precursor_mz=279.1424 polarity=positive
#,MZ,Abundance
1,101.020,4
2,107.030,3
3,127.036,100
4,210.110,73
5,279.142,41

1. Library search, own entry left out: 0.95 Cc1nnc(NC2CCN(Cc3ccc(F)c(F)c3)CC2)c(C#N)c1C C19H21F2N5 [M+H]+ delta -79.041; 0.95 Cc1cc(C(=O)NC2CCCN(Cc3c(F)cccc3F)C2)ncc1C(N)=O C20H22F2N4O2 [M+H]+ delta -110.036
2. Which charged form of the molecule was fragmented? [M+H]+
3. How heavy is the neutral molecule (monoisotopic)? 278.1343
4. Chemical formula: C14H16F2N4
5. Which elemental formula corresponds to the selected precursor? C14H17F2N4+
6. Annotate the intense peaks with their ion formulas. 210.110 C12H14F2N+; 127.036 C7H5F2+; 107.030 C7H4F+
7. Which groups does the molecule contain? tertiary amine, benzene ring, piperidine, aryl fluoride
8. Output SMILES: Fc1cccc(F)c1CN1CCCCC1c1nc[nH]n1
9. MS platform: Bruker timsTOF Pro 2
10. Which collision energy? 20/40/60 eV combined
11. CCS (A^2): 156.4
